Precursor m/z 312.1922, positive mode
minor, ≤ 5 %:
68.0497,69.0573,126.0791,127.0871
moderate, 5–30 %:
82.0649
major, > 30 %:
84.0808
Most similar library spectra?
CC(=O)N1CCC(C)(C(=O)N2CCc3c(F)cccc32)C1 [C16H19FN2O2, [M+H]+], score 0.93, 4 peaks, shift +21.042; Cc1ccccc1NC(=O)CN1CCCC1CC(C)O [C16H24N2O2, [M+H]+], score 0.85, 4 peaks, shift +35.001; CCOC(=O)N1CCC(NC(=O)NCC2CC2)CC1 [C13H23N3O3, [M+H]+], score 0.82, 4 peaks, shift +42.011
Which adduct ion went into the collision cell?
[M+H]+
Formula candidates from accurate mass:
C15H25N3O4 (+1.3 ppm), C16H26FN3S (+5.7 ppm), C15H25F4NO (-7.4 ppm); 20 CHNOPSFCl formulas within 10 ppm
Elemental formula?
C15H25N3O4
Elemental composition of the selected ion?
C15H26N3O4+
Annotate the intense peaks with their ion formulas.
127.0871 C6H11N2O+; 126.0791 C6H10N2O+; 84.0808 C5H10N+; 82.0649 C5H8N+; 69.0573 C4H7N+; 68.0497 C4H6N+
Compound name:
4-(1-acetyl-3-methylpyrrolidine-3-carbonyl)-1-(2-methoxyethyl)piperazin-2-one
Give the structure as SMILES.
COCCN1CCN(C(=O)C2(C)CCN(C(C)=O)C2)CC1=O
MS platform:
Bruker timsTOF Pro 2
Which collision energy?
60 eV
Collision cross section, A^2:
162.6
